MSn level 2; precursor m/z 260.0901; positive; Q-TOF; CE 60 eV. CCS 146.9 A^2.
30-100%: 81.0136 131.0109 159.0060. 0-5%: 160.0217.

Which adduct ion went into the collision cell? [M+H]+. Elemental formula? C12H12F3NO2. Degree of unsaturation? 6. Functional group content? amide, benzene ring, aryl fluoride. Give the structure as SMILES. CC1OCCC1NC(=O)c1c(F)ccc(F)c1F.
